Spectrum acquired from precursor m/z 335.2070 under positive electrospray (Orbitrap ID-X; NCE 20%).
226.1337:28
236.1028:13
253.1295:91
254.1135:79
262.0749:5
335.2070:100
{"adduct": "[M+H]+", "candidate_formulas": "C16H30O7 (+1.7 ppm), C17H26N4O3 (-2.3 ppm), C10H23FN10O2 (+2.3 ppm), C17H29ClF2N2 (+3.0 ppm); 10 CHNOPSFCl formulas within 5 ppm", "formula": "C17H26N4O3", "fragments": "253.1295 C11H17N4O3+, 236.1028 C11H14N3O3+", "rdbe": "7", "smiles": "Cc1cc(C(=O)N2CCOCC2)nn1CC(=O)NC1CCCCC1"}
